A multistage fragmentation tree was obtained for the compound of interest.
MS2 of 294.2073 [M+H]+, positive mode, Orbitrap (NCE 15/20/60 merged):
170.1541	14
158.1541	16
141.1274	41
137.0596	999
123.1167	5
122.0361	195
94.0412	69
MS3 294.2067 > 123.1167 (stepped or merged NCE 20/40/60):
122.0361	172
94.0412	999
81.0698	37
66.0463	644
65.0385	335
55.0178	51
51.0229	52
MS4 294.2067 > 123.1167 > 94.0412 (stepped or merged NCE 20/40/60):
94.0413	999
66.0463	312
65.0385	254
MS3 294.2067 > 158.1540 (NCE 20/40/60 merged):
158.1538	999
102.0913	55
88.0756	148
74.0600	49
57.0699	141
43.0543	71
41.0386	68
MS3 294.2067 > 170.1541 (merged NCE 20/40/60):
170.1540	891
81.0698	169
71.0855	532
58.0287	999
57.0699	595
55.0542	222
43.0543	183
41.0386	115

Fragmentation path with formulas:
C17H28NO3+ -(C8H13NO3)-> C9H15+
C17H28NO3+ -(C8H8O2)-> C9H20NO+
C17H28NO3+ -(C7H8O2)-> C10H20NO+
Formula	C17H27NO3
Smiles	CCCCCCCCC(=O)NCc1ccc(O)c(OC)c1
Name	Nonivamide
Main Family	Solanaceae
